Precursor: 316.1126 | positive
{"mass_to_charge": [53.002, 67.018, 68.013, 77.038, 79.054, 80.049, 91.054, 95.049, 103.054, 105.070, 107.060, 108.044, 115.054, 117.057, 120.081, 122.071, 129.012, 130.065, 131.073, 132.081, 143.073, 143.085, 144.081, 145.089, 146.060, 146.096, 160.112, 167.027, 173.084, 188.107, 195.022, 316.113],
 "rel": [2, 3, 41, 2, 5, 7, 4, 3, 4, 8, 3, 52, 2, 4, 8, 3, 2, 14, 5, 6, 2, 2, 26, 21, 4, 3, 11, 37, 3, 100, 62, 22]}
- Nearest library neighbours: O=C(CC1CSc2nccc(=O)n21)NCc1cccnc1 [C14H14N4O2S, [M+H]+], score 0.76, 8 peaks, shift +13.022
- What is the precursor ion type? [M+H]+
- Suggest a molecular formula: C16H17N3O2S
- Identify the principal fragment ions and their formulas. 195.022 C8H7N2O2S+; 188.107 C12H14NO+; 167.027 C7H7N2OS+; 144.081 C10H10N+; 68.013 C3H2NO+
- Structure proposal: c1cc(=O)n2c(n1)SCC2CC(=O)Nc1c(C)cccc1C
- Which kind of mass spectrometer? Orbitrap ID-X, MSn scans merged into one pseudo-MS2
- Which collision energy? NCE 20/30/40/60 merged
